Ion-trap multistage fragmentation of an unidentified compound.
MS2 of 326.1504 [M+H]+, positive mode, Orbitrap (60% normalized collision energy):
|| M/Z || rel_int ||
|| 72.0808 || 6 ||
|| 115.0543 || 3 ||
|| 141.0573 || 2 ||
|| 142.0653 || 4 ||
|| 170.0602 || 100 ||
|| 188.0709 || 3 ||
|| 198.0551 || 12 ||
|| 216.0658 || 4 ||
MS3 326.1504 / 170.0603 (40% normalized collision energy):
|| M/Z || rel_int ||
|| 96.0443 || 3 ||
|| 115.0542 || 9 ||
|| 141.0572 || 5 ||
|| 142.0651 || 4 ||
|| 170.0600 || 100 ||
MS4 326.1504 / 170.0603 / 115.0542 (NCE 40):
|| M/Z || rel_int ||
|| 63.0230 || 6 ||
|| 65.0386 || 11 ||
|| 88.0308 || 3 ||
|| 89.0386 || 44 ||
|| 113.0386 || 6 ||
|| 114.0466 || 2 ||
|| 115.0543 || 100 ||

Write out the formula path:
C18H20N3O3+, minus C7H12N2O2 gives C11H8NO+, minus C2HNO gives C9H7+
Q: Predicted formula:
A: C18H19N3O3
Q: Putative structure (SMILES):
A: CC1CN(C(=O)c2cccc(Oc3ccccn3)c2)CC(=O)N1C
